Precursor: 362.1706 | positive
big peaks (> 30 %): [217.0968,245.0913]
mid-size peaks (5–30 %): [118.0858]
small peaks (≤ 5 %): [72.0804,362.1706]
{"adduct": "[M+H]+", "formula": "C18H23N3O5", "precursor_ion": "C18H24N3O5+", "fragments": "245.0913 C13H13N2O3+; 217.0968 C12H13N2O2+; 118.0858 C5H12NO2+", "rdbe": "9", "class": "Organic acids and derivatives / Carboxylic acids and derivatives", "smiles": "c1ccc2c(=O)n(C(C(=O)NC(C(=O)O)C(C)C)C(C)C)c(=O)[nH]c2c1", "instrument": "Orbitrap ID-X", "collision_energy": "NCE 15%"}
